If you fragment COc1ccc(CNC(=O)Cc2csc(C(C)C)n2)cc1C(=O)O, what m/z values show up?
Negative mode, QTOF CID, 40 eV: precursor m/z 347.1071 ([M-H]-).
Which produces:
M/Z | intensity | Ion
99.0266 | 3 | 
100.0230 | 15 | C4H6NS-
124.0224 | 5 | C6H6NS-
125.0308 | 4 | C6H7NS-
138.0381 | 16 | C7H8NS-
140.0540 | 100 | C7H10NS-
Ion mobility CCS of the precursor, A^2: 180.7
